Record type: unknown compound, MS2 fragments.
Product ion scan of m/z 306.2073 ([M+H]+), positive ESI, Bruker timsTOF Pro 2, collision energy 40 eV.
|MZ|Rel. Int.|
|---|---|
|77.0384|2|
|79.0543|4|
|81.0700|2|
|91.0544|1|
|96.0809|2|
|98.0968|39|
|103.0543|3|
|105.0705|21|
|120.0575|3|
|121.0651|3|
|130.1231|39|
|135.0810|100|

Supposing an [M+H]+ ion, M works out to 306.2073 - 1.0073 = 305.2000 Da.
Formula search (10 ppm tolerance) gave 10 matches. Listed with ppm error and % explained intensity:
C18H27NO3 +3.0 ppm, 100%
C12H28N5O2P +6.4 ppm, 40%
C11H24FN7O2 +8.1 ppm, 40%
Note: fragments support C18H27NO3 best. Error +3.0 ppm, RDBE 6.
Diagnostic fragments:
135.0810 C9H11O+, loss of C9H17NO2
130.1231 C7H16NO+, loss of C11H12O2
105.0705 C8H9+, loss of C10H19NO3
98.0968 C6H12N+, loss of C12H16O3
79.0543 C6H7+, loss of C12H21NO3
All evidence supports C18H27NO3 with the connectivity COCC1CCCCN1C(=O)CC(C)c1ccccc1OC.
